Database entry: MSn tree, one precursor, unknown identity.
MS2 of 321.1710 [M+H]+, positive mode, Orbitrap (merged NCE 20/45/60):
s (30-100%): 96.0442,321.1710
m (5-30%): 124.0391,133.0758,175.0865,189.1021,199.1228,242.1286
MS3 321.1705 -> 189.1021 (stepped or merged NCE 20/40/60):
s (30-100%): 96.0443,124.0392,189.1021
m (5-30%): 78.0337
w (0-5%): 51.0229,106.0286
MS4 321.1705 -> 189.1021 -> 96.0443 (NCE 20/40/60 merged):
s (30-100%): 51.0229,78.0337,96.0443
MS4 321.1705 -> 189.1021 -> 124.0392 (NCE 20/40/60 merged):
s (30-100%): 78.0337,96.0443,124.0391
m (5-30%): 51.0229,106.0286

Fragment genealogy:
C19H21N4O+ -(C8H8N2)-> C11H13N2O+ -(C6H7N)-> C5H6NO+
FORMULA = C19H20N4O
SMILES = n1(C)c(C2CCCCN2C(=O)c2ccccn2)nc2ccccc21
